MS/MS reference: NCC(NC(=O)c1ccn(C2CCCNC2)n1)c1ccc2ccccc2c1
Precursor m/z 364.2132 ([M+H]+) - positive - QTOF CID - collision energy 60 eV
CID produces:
+++ (above 30% of base peak) | 84.081 [C5H10N+],153.071 [C12H9+]
++ (5-30%) | 95.025 [C4H3N2O+],128.063 [C10H8+],143.087 [C11H11+],152.063 [C12H8+],170.097 [C12H12N+]
+ (below 5%) | 67.055 [C5H7+],141.071 [C11H9+],151.055 [C12H7+]
CCS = 193.8
